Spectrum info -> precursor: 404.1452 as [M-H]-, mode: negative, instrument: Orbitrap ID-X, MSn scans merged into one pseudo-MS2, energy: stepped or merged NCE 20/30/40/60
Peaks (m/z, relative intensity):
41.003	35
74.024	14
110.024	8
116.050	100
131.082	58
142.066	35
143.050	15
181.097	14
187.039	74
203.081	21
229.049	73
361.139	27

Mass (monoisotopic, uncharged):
405.1536
Composition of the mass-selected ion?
C19H22N3O7-
Main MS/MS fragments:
361.139 C18H21N2O6-, 229.049 C13H9O4-, 187.039 C11H7O3-, 131.082 C5H11N2O2-, 41.003 C2HO-
Note: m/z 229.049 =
C13H9O4-
Which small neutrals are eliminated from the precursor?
CHNO (isocyanic acid) to 361.139
Any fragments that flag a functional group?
74.024 = glycinate
Molecular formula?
C19H23N3O7
Ring/double-bond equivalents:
10
Predicted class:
Organic acids and derivatives > Carboxylic acids and derivatives
Structural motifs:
carboxylic acid, amide, phenol, urea, benzene ring
Compound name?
EiM07-28460
Structure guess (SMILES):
Cc1c(CCC(=O)NC(CCCNC(N)=O)C(=O)O)c(=O)oc2cc(O)ccc12
